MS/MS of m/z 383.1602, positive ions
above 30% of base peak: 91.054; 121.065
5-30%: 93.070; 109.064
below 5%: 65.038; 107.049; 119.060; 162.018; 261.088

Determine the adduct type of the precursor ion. [M+H]+. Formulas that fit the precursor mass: C21H22N2O5 (+0.1 ppm), C14H22N8O3S (-1.7 ppm), C16H31ClN2O2S2 (+3.6 ppm), C24H21F3O (-4.0 ppm); 55 CHNOPSFCl formulas within 5 ppm. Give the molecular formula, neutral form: C21H22N2O5. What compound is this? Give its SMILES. COc1ccccc1CN(CC1CCCO1)C(=O)c1cccc2[nH]c(=O)oc12. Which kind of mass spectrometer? Orbitrap ID-X. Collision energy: stepped or merged NCE 15/20/60.
